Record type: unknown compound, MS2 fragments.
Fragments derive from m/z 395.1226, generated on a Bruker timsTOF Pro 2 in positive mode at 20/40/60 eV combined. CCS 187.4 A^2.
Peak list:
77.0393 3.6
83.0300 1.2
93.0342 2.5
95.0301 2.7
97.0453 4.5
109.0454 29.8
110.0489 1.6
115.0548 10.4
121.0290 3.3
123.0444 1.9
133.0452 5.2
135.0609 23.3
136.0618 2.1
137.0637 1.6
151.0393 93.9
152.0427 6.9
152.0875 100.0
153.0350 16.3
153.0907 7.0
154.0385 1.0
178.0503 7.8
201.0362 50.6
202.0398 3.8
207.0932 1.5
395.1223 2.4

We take [M+H]+, so the intact neutral weighs 395.1226 - 1.0073 = 394.1153 Da.
My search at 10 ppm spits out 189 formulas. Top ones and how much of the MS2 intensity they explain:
C16H18F4N2O5 +0.4 ppm, 100%
C14H15FN8O5 +1.0 ppm, 99%
C12H17F3N8O2S +1.5 ppm, 100%
C19H17F3N2O4 +3.3 ppm, 100%
Same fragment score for C19H17F3N2O4 and C16H18F4N2O5; reported formula C19H17F3N2O4 (error +3.3 ppm, RDBE 11).
Key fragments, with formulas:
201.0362 C9H7F2O3+, loss of C10H11FN2O
178.0503 C9H8NO3+, loss of C10H10F3NO
153.0350 C8H6FO2+, loss of C11H12F2N2O2
152.0875 C9H11FN+, loss of C10H7F2NO4
151.0393 C8H7O3+, loss of C11H11F3N2O
135.0609 C9H8F+, loss of C10H10F2N2O4
115.0548 C9H7+, loss of C10H11F3N2O4
The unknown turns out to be 1-{[6-(difluoromethoxy)-1,3-dioxaindan-5-yl]methyl}-3-[(1R,2S)-2-(3-fluorophenyl)cyclopropyl]urea; its formula is C19H17F3N2O4 and its SMILES is O=C(NCc1cc2c(cc1OC(F)F)OCO2)NC1CC1c1cccc(F)c1.
